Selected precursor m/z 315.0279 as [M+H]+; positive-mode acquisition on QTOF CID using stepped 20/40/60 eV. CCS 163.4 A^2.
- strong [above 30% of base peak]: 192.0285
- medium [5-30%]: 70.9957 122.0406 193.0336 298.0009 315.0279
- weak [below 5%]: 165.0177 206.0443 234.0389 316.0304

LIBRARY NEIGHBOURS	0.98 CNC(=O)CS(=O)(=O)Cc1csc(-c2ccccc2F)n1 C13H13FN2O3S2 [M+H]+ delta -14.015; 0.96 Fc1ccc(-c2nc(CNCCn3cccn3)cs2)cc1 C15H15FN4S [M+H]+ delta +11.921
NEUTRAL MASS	314.0195
FORMULA	C12H11FN2O3S2
FRAGMENTS	298.0009 C12H9FNO3S2+; 192.0285 C10H7FNS+
SMILES	NC(=O)CS(=O)(=O)Cc1csc(-c2ccc(F)cc2)n1
